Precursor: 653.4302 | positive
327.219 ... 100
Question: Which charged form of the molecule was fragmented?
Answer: [2M+H]+
Question: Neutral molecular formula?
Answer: C19H26N4O
Question: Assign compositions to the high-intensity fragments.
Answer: 327.219 C19H27N4O+
Question: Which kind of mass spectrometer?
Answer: Bruker timsTOF Pro 2
Question: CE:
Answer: 20 eV
Question: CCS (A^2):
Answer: 264.2
